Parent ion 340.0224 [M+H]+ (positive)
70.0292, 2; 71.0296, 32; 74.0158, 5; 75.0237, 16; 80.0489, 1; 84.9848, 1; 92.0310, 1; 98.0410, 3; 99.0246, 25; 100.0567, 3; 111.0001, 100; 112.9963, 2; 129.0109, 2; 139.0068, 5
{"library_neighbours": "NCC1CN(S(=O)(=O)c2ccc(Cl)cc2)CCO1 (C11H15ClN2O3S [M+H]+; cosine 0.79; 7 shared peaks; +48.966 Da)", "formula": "C12H12ClF2NO4S", "smiles": "O=C(O)C1CN(S(=O)(=O)c2cccc(Cl)c2)CCC1(F)F", "instrument": "Bruker timsTOF Pro 2", "collision_energy": "60 eV", "ccs": "164.4"}
